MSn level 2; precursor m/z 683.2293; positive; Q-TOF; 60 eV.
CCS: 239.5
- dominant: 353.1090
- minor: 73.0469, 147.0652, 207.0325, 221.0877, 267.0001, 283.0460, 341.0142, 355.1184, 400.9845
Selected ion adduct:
[2M+Na]+
Top-ranked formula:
C15H17F3N2O3
Resolved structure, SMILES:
O=C1CCCC(CNC(=O)c2cccc(OCC(F)(F)F)c2)N1
